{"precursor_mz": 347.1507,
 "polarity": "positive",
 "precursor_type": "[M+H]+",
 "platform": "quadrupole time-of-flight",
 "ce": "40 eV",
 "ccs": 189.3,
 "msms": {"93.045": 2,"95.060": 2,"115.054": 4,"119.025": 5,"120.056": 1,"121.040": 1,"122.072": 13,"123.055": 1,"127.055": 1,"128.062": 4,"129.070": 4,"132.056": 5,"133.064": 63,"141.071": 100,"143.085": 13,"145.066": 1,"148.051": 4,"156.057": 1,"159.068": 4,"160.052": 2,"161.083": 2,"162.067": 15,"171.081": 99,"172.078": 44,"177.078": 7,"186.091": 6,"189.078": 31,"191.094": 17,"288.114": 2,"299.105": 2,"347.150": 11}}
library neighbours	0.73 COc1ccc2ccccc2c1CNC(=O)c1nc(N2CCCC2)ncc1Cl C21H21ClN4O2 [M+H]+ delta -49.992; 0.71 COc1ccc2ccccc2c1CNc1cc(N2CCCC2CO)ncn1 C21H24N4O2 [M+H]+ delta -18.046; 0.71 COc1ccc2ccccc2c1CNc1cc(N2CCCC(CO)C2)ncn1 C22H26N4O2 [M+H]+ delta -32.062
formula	C20H18N4O2
smiles	COc1ccc2ccccc2c1CNC(=O)c1ccc2nnc(C)n2c1
